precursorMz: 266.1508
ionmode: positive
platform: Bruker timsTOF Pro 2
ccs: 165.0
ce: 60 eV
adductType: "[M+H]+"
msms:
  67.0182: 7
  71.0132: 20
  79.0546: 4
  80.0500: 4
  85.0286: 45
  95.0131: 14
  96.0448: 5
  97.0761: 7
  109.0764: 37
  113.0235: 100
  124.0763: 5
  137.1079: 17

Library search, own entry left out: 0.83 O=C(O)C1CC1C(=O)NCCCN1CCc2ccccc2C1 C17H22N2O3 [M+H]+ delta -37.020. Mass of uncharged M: 265.1426. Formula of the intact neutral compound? C13H19N3O3. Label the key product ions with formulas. 113.0235 C5H5O3+; 109.0764 C6H9N2+; 85.0286 C4H5O2+. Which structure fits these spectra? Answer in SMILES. Cc1cc(C)n(CCCNC(=O)C2CC2C(=O)O)n1. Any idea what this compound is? 2-{[3-(3,5-dimethyl-1H-pyrazol-1-yl)propyl]carbamoyl}cyclopropane-1-carboxylic acid.
